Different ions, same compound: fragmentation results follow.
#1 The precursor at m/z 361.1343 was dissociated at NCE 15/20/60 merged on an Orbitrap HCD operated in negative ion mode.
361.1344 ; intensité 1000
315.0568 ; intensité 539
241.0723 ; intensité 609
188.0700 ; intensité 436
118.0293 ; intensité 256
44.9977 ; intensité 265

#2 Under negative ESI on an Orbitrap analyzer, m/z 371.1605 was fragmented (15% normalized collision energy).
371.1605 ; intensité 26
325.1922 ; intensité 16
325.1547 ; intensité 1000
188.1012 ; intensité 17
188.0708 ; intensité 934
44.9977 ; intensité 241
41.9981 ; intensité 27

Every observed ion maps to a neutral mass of 326.1649 from 361.1343 as [M+Cl]-; 326.1623 from 371.1605 as [M+HCOO]-.
Question: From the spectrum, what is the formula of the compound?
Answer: C19H22N2O3
Question: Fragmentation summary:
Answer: from the [M+HCOO]- precursor, 325.1547 C19H21N2O3-, 188.0708 C11H10NO2-
Question: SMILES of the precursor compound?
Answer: c12ccccc1CC(O)(CNC(=O)Nc1ccc(OCC)cc1)C2
